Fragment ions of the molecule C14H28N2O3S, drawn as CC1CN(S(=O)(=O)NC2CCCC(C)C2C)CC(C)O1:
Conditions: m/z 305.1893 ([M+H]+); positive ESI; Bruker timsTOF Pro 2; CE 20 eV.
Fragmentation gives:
69.0702: I = 0.029 C5H9+; 96.0805: I = 0.021 C6H10N+; 98.0967: I = 0.036 C6H12N+; 111.1173: I = 0.565 C8H15+; 114.0916: I = 0.151 C6H12NO+; 116.1077: I = 0.134 C6H14NO+; 177.0698: I = 0.039; 178.0540: I = 0.456 C6H12NO3S+; 195.0805: I = 1.000; 305.1900: I = 0.219 C14H29N2O3S+
CCS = 172.3
